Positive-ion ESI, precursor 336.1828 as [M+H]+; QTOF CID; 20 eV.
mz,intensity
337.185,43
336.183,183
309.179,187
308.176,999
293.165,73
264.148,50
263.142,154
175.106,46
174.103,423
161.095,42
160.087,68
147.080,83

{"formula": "C19H21N5O", "fragments": "161.095 C11H13O+; 147.080 C10H11O+", "smiles": "Cc1ccc(-n2nnnc2N2CCOC(C)(c3ccccc3)C2)cc1"}
